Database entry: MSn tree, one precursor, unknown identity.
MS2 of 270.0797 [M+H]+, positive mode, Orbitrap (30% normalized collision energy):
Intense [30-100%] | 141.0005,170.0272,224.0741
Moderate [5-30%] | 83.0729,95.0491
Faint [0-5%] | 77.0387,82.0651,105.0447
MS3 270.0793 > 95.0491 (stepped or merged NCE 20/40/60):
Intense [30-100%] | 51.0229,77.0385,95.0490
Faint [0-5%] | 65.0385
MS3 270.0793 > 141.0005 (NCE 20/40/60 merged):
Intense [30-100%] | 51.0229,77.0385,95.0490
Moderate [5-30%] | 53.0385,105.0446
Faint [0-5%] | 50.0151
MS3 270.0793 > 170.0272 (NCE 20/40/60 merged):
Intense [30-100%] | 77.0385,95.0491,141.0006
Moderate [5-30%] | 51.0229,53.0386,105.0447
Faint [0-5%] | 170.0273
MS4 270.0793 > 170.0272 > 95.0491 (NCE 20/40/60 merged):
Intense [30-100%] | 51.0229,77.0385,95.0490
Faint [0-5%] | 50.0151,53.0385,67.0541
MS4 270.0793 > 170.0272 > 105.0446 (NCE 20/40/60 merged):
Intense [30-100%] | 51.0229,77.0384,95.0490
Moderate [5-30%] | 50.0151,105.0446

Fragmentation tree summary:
C12H16NO4S+ -(C6H9NO3S)-> C6H7O+
C12H16NO4S+ -(C6H11NO2)-> C6H5O2S+
C12H16NO4S+ -(C5H8O2)-> C7H8NO2S+ -(CHNOS)-> C6H7O+
Molecular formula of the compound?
C12H15NO4S
Translate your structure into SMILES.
O=C(O)C1CCCN(S(=O)(=O)c2ccccc2)C1
